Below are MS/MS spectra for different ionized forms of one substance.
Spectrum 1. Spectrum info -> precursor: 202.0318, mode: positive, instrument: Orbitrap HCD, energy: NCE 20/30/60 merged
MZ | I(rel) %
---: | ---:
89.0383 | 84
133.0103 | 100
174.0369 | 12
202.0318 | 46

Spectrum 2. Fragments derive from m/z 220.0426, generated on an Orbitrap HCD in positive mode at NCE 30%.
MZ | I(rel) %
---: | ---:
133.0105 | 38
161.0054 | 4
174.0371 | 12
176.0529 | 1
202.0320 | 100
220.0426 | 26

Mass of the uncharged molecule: 219.0351 from 202.0318 as [M+H-H2O]+, 219.0353 from 220.0426 as [M+H]+.
Q: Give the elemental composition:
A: C11H9NO2S
Q: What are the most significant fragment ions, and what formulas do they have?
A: from the [M+H]+ precursor, 202.0320 C11H8NOS+, 174.0371 C10H8NS+
Q: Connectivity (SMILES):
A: Cc1nc(-c2ccccc2)c(C(=O)O)s1
Q: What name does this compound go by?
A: 2-methyl-4-phenyl-1,3-thiazole-5-carboxylic Acid
